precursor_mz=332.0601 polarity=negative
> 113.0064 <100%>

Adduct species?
[M-H]-
Which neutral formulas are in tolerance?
C16H15NO5S (+0.8 ppm), C11H10F3N5O4 (-3.3 ppm), C12H9ClFN9 (+6.1 ppm), C12H6F3N9 (-7.4 ppm); 77 CHNOPSFCl formulas within 10 ppm
What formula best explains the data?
C16H15NO5S
Best-matching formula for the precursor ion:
C16H14NO5S-
Fragmentation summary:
113.0064 C5H5OS-
SMILES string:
COc1csc(C(=O)NC(C(=O)O)c2ccc3c(c2)CCO3)c1
Which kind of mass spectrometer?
Bruker timsTOF Pro 2
Collision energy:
20 eV
Collision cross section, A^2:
266.2
